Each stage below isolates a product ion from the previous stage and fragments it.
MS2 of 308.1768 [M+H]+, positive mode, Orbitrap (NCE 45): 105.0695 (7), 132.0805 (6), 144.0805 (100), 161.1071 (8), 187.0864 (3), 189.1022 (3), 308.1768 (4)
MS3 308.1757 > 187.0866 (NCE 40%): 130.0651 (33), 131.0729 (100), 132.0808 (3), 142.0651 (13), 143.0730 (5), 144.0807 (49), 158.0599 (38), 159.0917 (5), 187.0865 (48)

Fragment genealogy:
C19H22N3O+ -(C8H11N)-> C11H11N2O+
{"formula": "C19H21N3O", "smiles": "CC(NC(=O)N1CCC2Cc3ncccc3C21)c1ccccc1"}
